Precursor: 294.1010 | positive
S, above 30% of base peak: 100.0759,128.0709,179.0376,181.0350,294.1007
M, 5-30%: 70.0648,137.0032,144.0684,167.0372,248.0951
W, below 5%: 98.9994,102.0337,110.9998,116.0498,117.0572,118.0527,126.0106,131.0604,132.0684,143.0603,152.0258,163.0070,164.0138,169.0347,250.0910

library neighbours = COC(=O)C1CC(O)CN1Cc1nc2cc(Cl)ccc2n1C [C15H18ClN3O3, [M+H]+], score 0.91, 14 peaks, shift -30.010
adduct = [M+H]+
neutral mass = 293.0931
candidate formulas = C6H18Cl2FN7O (+1.1 ppm), C14H16ClN3O2 (+2.1 ppm), C11H20Cl2F3N (+4.2 ppm), C20H11N3 (-5.4 ppm), C11H16FNO7 (+9.0 ppm); 39 CHNOPSFCl formulas within 10 ppm
formula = C14H16ClN3O2
smiles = Cn1c(CN2CCCC2C(=O)O)nc2cc(Cl)ccc21
name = (2R)-1-[(5-chloro-1-methyl-1H-1,3-benzodiazol-2-yl)methyl]pyrrolidine-2-carboxylic acid
instrument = Bruker timsTOF Pro 2
collision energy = stepped 20/40/60 eV
ccs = 165.4
